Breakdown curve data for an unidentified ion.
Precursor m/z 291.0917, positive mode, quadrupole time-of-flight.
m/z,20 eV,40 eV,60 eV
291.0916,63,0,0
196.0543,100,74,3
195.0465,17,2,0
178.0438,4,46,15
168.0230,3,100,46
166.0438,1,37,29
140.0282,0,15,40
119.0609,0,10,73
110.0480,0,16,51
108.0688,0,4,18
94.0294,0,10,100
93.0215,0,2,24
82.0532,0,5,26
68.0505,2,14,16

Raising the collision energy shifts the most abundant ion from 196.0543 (C8H10N3OS+) to 94.0294 (C5H4NO+).
Question: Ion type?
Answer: [M+H]+
Question: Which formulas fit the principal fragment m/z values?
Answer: 196.0543 C8H10N3OS+; 178.0438 C8H8N3S+; 168.0230 C6H6N3OS+; 166.0438 C7H8N3S+; 140.0282 C5H6N3S+; 94.0294 C5H4NO+; 68.0505 C4H6N+
Question: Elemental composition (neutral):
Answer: C13H14N4O2S
Question: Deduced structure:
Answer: CCn1c(SCc2conc2C)nnc1-c1ccco1
